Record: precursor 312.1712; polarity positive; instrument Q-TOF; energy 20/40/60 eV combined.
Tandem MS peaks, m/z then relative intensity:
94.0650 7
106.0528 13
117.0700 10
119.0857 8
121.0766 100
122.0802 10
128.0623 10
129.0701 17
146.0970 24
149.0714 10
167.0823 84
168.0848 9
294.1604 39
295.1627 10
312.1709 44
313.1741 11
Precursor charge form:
[M+H]+
Possible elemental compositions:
C18H21N3O2 (+1.8 ppm), C15H22FN3O3 (-1.9 ppm), C13H22ClN7 (+4.5 ppm), C13H19F2N7 (-9.9 ppm); 26 CHNOPSFCl formulas within 10 ppm
Give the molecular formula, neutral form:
C18H21N3O2
What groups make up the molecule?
amide, alcohol, benzene ring, pyridine
What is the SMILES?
CN(C)c1ccnc(C(=O)N2CCc3ccccc3C2CO)c1
